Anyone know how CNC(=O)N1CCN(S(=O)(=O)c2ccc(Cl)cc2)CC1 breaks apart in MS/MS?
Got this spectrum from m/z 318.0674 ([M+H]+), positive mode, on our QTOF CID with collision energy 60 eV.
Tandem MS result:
68.050,4 [C4H6N+] 74.015,3 [C6H2+] 75.023,9 [C6H3+] 85.076,100 [C4H9N2+] 111.000,41 [C6H4Cl+]
